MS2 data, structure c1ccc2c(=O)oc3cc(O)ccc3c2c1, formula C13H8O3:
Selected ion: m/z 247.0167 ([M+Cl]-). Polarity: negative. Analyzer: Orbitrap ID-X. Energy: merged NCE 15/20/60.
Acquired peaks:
strong:
211.0396 [C13H7O3-]
medium:
167.0499 [C12H7O-]
weak:
139.0551
